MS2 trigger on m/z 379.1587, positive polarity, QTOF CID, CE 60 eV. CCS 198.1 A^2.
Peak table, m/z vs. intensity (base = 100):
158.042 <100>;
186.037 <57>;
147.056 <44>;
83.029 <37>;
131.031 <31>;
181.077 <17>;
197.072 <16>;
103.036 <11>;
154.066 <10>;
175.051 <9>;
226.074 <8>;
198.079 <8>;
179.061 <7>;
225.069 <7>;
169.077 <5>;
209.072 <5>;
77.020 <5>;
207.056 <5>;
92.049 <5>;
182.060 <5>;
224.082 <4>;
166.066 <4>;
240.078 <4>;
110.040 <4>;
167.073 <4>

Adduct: [M+H]+
Formula: C18H20F2N4O3
Smiles: CN(C)Cc1ccc(C(N)=O)cc1NC(=O)c1ccnc(OCC(F)F)c1
